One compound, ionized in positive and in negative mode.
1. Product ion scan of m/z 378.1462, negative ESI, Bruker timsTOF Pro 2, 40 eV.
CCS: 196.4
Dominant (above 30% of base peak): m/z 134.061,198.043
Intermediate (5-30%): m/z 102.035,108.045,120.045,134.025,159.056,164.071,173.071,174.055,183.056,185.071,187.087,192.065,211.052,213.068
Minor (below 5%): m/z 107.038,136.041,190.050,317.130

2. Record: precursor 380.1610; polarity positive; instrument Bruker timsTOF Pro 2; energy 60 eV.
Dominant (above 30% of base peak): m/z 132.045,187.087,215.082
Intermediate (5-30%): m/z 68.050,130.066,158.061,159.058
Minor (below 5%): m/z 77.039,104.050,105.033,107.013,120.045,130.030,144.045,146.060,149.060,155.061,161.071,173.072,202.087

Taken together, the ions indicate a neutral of 379.1535 from 378.1462 as [M-H]-; 379.1537 from 380.1610 as [M+H]+.
Formula: C21H21N3O4
Fragments: from the [M-H]- precursor, 213.068 C12H9N2O2-, 198.043 C11H6N2O2-, 183.056 C11H7N2O-, 134.061 C8H8NO-, 120.045 C7H6NO-
Smiles: Cn1c(CCC(=O)Nc2ccc3c(c2)OCCCO3)nc2ccccc2c1=O
